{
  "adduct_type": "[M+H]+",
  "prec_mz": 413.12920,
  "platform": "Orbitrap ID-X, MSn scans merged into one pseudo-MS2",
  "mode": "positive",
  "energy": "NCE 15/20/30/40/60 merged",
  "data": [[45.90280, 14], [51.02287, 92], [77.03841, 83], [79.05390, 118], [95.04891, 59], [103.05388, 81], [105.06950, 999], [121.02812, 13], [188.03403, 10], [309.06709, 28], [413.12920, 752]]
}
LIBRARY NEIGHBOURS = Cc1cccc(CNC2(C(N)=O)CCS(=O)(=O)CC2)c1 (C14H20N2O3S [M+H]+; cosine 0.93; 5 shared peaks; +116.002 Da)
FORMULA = C25H17FN2O3
FRAGMENTS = 105.06950 C8H9+; 103.05388 C8H7+; 79.05390 C6H7+; 77.03841 C6H5+
SMILES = O=c1c2ccccc2oc2nc(-c3ccccc3F)n(CCc3ccccc3)c(=O)c12
